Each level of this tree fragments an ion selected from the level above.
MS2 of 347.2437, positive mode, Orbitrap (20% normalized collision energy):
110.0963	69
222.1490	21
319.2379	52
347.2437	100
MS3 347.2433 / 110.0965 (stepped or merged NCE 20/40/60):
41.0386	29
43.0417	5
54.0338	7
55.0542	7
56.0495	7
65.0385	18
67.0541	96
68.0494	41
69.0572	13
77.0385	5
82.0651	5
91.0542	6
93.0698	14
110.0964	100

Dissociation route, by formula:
C19H31N4O2+, minus C12H19N3O2 gives C7H12N+
ADDUCT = [M+H]+
FORMULA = C19H30N4O2
SMILES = CC(C)(C)c1cn(C2CC3CCC(C2)N3C(=O)C2CCOCC2)nn1
